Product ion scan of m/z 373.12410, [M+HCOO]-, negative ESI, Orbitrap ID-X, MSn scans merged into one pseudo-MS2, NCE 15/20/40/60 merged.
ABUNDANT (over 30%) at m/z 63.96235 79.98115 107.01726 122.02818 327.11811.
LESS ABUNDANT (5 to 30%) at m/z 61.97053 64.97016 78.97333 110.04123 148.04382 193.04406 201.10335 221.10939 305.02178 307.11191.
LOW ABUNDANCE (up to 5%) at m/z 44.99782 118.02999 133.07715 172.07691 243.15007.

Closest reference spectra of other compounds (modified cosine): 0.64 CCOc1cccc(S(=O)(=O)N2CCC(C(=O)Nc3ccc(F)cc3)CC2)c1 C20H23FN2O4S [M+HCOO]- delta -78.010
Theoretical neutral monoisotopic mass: 328.1257
Which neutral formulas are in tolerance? C15H21FN2O3S (+0.6 ppm), C12H26Cl2N4S (+1.1 ppm), C26H16 (+2.1 ppm), C9H22FN6O2PS (+3.8 ppm); 30 CHNOPSFCl formulas within 5 ppm
Best-fit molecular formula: C15H21FN2O3S
Identify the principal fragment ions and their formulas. 327.11811 C15H20FN2O3S-; 122.02818 C3H8NO2S-; 107.01726 C3H7O2S-; 79.98115 H2NO2S-; 63.96235 O2S-
Structure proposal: c1cccc(NC(=O)C2CCN(S(=O)(=O)CCC)CC2)c1F
